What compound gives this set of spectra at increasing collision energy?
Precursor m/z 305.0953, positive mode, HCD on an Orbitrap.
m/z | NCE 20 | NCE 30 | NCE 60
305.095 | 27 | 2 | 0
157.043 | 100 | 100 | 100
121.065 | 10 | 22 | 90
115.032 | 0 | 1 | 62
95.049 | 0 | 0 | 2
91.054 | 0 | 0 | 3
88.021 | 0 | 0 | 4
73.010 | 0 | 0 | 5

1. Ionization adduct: [M+H]+
2. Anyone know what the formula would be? C15H16N2O3S
3. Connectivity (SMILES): Cc1nc(NC(=O)Cc2ccc(OC)cc2)sc1C(C)=O
